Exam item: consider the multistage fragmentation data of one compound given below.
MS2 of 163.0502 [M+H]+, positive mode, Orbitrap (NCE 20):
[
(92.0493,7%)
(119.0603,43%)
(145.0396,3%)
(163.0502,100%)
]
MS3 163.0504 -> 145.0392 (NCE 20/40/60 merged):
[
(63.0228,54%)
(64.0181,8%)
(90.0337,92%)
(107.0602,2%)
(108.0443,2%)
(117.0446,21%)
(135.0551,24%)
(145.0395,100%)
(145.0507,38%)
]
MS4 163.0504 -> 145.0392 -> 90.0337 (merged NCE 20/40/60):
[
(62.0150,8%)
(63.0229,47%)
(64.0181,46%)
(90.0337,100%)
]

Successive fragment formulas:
C8H7N2O2+ -(H2O)-> C8H5N2O+ -(C2HNO)-> C6H4N+
Q: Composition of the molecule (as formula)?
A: C8H6N2O2
Q: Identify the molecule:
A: 1H-indazole-5-carboxylic Acid
Q: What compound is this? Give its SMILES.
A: O=C(O)c1ccc2[nH]ncc2c1
